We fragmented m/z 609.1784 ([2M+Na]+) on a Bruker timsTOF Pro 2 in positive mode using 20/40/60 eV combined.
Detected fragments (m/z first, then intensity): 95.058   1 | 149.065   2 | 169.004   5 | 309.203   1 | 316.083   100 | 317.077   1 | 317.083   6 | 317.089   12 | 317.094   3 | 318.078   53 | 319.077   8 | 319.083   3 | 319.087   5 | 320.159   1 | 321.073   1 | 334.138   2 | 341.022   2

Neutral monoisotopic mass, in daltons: 293.0931
Determine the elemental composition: C14H16ClN3O2
Structure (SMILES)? c1cc(OC)c(C(=O)N(C)Cc2cnn(C)c2)cc1Cl
